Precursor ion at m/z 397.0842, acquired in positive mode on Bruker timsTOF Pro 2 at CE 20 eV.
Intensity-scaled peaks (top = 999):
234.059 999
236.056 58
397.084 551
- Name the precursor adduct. [M+H]+
- Predicted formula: C18H15F3N2O3S
- Best-matching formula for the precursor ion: C18H16F3N2O3S+
- Groups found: methoxy; benzene ring; pyridine; thiazole; trifluoromethyl
- Putative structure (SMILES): COc1cccc(-c2nc(Cn3cccc(C(F)(F)F)c3=O)cs2)c1OC
